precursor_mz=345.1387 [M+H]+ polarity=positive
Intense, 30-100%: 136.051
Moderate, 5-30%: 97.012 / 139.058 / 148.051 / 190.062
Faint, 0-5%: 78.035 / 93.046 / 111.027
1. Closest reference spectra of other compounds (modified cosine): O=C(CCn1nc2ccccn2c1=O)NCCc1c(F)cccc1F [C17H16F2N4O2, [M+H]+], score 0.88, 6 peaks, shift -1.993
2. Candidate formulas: C17H20N4O2S (+2.1 ppm), C13H28O6S2 (-3.8 ppm), C20H22FO2P (-7.9 ppm), C14H16N8O3 (-9.0 ppm); 74 CHNOPSFCl formulas within 10 ppm
3. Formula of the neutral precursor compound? C17H20N4O2S
4. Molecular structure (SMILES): CC(C)(CNC(=O)CCn1nc2ccccn2c1=O)c1cccs1
5. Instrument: Bruker timsTOF Pro 2
6. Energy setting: 40 eV
7. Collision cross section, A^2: 182.1
